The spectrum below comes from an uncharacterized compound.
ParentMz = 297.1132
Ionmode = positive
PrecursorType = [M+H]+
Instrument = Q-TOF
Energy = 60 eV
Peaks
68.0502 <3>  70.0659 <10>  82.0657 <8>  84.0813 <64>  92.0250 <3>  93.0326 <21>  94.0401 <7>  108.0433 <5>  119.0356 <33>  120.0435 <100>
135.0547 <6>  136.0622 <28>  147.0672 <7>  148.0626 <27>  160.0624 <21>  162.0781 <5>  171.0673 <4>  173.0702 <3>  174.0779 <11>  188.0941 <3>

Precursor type [M+H]+; M(neutral) = 297.1132 - 1.0073 = 296.1059 Da.
Elemental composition C11H16N6O2S (+1.3 ppm, RDBE 7), picked from 38 formulas within 10 ppm.
Main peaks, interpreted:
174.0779 C8H8N5+, loss of C3H9NO2S
160.0624 C7H6N5+, loss of C4H11NO2S
148.0626 C6H6N5+, loss of C5H11NO2S
147.0672 C7H7N4+, loss of C4H10N2O2S
136.0622 C5H6N5+, loss of C6H11NO2S; protonated adenine
119.0356 C5H3N4+, loss of C6H14N2O2S
84.0813 C5H10N+, loss of C6H7N5O2S
82.0657 C5H8N+, loss of C6H9N5O2S
70.0659 C4H8N+, loss of C7H9N5O2S; pyrrolinium (proline/pyrrolidine immonium)
Substructure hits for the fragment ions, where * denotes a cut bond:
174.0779 *CC(*)CNc1ncnc2nc[nH]c12
160.0624 *C(*)CNc1ncnc2nc[nH]c12
148.0626 *CNc1ncnc2nc[nH]c12
136.0622 *Nc1ncnc2nc[nH]c12
The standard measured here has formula C11H16N6O2S and structure CS(=O)(=O)N1CCCC1CNc1ncnc2nc[nH]c12.
